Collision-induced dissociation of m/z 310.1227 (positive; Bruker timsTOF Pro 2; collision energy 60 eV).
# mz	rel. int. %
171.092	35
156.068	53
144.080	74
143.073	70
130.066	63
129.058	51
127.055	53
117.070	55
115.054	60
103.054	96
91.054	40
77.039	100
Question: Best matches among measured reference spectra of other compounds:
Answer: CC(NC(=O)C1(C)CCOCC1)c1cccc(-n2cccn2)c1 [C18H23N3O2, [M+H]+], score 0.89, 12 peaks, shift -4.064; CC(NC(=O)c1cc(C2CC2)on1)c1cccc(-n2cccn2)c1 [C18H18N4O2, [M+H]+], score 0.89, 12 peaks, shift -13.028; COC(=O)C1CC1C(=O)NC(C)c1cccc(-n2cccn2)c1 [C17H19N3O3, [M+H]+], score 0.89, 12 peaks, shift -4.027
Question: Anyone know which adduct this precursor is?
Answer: [M+H]+
Question: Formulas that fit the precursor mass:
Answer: C14H19N3O3S (+2.3 ppm), C8H20N7O2PS (+5.6 ppm), C16H17F2NO3 (-7.2 ppm); 36 CHNOPSFCl formulas within 10 ppm
Question: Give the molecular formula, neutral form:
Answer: C14H19N3O3S
Question: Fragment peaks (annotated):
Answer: 103.054 C8H7+, 91.054 C7H7+, 77.039 C6H5+
Question: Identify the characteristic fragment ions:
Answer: 91.054 = benzyl/tropylium; 77.039 = phenyl
Question: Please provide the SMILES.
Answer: COCCS(=O)(=O)NC(C)c1cccc(-n2cccn2)c1
